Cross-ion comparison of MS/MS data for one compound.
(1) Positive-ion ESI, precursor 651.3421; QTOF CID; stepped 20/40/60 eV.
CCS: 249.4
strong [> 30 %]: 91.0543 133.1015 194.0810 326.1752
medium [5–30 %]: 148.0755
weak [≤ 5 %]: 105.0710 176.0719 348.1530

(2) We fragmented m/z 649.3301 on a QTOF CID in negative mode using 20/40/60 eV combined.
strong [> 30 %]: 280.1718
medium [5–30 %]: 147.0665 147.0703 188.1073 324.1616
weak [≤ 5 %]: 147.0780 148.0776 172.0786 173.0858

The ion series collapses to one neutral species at 325.1674 from 651.3421 as [2M+H]+; 325.1687 from 649.3301 as [2M-H]-.
1. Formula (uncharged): C20H23NO3
2. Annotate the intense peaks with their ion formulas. from the [2M-H]- precursor, 324.1616 C20H22NO3-, 280.1718 C19H22NO-, 148.0776 C9H10NO-, 147.0703 C9H9NO-
3. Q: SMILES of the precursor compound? CC(C)C(c1ccccc1)N(C)C(=O)c1cccc(CC(=O)O)c1
